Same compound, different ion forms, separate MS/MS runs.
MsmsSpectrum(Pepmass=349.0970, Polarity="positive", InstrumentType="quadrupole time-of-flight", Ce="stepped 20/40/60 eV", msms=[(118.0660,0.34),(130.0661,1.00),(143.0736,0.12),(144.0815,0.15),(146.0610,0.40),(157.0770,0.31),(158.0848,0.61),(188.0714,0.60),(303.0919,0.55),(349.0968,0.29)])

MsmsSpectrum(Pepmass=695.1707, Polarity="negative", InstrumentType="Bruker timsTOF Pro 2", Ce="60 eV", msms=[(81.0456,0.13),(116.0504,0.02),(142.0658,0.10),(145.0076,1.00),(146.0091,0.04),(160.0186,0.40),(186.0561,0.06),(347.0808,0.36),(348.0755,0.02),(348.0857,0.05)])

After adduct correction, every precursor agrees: 348.0897 from 349.0970 as [M+H]+; 348.0890 from 695.1707 as [2M-H]-.
{"formula": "C15H16N4O4S", "fragments": "from the [2M-H]- precursor, 186.0561 C11H8NO2-; 160.0186 C4H6N3O2S-; 145.0076 C4H5N2O2S-; 81.0456 C4H5N2-", "smiles": "Cn1nccc1S(=O)(=O)NC(Cc1c[nH]c2ccccc12)C(=O)O"}
